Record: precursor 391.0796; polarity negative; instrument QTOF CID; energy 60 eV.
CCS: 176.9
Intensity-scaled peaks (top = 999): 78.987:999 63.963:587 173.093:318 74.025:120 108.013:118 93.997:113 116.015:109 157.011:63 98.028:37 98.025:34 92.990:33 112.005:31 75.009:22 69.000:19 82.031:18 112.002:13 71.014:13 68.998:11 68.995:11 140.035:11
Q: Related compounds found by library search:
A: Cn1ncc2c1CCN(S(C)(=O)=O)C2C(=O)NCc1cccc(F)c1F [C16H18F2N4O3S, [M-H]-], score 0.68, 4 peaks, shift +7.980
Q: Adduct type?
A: [M-H]-
Q: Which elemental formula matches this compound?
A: C12H19F3N2O7S
Q: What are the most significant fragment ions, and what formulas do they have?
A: 108.013 C2H6NO2S-, 93.997 CH4NO2S-, 78.987 CH3O2S-, 74.025 C2H4NO2-, 63.963 O2S-
Q: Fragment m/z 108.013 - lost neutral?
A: C10H12F3NO5
Q: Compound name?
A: 2-[N-({4-[2-(2,2,2-trifluoroethoxy)acetyl]morpholin-2-yl}methyl)methanesulfonamido]acetic acid
Q: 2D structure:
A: C(OCC(=O)N1CCOC(CN(CC(=O)O)S(C)(=O)=O)C1)C(F)(F)F
